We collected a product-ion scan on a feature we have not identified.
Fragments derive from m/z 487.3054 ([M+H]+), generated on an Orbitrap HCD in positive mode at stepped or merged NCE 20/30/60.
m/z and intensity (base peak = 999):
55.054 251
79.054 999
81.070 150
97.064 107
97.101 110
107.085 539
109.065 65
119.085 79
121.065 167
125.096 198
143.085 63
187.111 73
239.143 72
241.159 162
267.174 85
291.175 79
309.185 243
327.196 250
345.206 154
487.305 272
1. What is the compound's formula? C29H42O6
2. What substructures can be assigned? ester, ketone, alcohol, steroid-type tetracycle
3. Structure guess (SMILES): CC12CCC(=O)C=C1CCC1C2C(O)CC2(C)C1CCC2(O)C(=O)COC(=O)CCC1CCCC1
4. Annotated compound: Hydrocortisone cypionate
